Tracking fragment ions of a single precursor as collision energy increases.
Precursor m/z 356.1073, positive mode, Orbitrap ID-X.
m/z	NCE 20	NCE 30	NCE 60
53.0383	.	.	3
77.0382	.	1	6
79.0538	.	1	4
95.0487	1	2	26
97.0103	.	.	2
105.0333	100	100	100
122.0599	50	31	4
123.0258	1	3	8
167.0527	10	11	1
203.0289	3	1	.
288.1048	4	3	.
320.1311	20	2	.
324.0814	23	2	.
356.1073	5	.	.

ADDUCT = [M+H]+
FRAGMENTS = 324.0814 C16H19ClNO2S+; 320.1311 C17H22NO3S+; 167.0527 C9H11OS+; 122.0599 C7H8NO+; 105.0333 C7H5O+; 95.0487 C6H7O+
FORMULA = C17H22ClNO3S
CLASS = Benzoic acids and derivatives
SMILES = C1SC(CCCCC(=O)OC)C(Cl)C1NC(=O)c1ccccc1
